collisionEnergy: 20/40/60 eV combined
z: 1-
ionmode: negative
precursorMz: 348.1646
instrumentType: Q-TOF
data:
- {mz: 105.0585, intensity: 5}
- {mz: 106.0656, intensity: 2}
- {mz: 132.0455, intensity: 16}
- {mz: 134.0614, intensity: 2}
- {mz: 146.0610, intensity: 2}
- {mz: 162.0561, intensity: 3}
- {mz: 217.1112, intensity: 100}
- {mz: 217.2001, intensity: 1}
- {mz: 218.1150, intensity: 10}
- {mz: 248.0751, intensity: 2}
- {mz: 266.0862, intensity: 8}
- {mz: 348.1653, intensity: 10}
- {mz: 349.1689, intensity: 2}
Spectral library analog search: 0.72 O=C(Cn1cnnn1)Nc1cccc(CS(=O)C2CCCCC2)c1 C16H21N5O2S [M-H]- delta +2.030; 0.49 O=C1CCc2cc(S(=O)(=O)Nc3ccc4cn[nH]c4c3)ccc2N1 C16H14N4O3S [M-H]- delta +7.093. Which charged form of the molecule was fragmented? [M-H]-. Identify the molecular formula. C19H27NO3S. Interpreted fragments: 266.0862 C13H16NO3S-; 217.1112 C13H15NO2-; 162.0561 C9H8NO2-; 132.0455 C8H6NO-; 105.0585 C7H7N-. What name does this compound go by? N-{3-[(cyclohexanesulfinyl)methyl]phenyl}-2-(cyclopropylmethoxy)acetamide. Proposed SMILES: O=C(COCC1CC1)Nc1cccc(CS(=O)C2CCCCC2)c1.
